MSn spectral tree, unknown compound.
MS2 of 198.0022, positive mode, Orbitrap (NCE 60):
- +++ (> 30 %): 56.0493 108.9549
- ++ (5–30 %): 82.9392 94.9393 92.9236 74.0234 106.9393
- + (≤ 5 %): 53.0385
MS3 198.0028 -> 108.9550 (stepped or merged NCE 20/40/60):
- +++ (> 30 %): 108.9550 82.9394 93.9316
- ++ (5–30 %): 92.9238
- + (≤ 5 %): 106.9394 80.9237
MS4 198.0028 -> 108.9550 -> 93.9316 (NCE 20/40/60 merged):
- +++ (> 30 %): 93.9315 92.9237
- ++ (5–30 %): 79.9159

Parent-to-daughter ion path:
C5H12NO2Se+ -(C3H7NO2)-> C2H5Se+ -(CH3)-> CH2Se+
- Ionized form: [M+H]+
- So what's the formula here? C5H11NO2Se
- Based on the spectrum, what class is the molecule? Organic acids and derivatives > Carboxylic acids and derivatives > Amino acids, peptides, and analogues
- How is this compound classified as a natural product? Amino acids and Peptides > Small peptides > Aminoacids
- Enter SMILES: C[Se]CCC(N)C(=O)O
- Proposed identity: L-selenomethionine
- Reported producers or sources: Homo sapiens, Allium sativum
